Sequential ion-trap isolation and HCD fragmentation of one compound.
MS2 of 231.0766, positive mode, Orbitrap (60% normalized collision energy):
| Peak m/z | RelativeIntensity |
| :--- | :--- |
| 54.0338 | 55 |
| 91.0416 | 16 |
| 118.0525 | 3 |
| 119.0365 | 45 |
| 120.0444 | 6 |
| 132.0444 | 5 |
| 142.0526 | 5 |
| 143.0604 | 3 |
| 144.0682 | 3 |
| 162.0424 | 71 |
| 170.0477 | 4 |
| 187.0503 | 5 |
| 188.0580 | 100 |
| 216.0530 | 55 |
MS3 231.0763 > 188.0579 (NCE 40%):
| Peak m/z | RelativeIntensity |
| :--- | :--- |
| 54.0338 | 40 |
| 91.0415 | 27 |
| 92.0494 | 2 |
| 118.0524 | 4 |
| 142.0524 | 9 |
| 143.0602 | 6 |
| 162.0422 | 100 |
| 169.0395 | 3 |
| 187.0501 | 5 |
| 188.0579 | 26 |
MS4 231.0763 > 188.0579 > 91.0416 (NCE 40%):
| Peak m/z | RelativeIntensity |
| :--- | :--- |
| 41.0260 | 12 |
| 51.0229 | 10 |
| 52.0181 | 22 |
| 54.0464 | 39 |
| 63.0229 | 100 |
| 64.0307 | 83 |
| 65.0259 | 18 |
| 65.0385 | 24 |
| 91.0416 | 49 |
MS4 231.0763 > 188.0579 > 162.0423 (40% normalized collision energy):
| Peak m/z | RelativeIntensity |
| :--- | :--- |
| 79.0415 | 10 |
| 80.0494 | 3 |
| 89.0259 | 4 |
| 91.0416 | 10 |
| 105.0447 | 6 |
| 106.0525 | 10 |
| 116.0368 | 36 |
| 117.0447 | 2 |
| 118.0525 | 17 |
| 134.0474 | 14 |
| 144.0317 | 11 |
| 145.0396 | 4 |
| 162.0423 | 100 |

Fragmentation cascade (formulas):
C12H11N2O3+ -(C2H3O)-> C10H8N2O2+ -(C2H2)-> C8H6N2O2+
1. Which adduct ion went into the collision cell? [M+H]+
2. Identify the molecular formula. C12H10N2O3
3. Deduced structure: COc1ccccc1-c1ncc(C(=O)O)cn1
